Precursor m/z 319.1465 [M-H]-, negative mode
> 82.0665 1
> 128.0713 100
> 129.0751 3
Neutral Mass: 320.1536
Formula: C17H21FN2O3
Precursor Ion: C17H20FN2O3-
Fragments: 128.0713 C6H10NO2-
Name: (3S)-1-{[(1r,3r)-3-(3-fluorophenyl)cyclobutyl]carbamoyl}piperidine-3-carboxylic acid
Smiles: O=C(O)C1CCCN(C(=O)NC2CC(c3cccc(F)c3)C2)C1
Instrument: Bruker timsTOF Pro 2
Collision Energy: 60 eV
Ccs: 178.7
